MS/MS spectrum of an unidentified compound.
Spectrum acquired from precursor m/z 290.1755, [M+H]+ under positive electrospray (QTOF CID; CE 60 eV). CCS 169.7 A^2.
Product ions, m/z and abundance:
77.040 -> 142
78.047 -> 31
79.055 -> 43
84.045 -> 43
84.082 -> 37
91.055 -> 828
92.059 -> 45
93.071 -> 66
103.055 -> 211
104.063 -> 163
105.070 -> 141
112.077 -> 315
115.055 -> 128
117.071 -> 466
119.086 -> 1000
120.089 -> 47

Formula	C17H23NO3
Smiles	Cc1ccccc1C(C)CC(=O)NC1CCC(C(=O)O)C1
